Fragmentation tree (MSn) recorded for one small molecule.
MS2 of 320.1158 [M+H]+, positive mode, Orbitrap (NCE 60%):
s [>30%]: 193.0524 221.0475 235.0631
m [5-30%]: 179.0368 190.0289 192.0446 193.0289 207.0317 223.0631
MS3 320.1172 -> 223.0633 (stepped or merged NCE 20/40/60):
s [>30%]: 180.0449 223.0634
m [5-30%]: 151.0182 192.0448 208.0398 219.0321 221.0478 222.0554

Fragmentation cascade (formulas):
C16H19ClN3O2+ -(C5H7NO)-> C11H12ClN2O+
formula	C16H18ClN3O2
smiles	COc1ccc2ncc(Cl)c(N(C)CC(=O)NC3CC3)c2c1
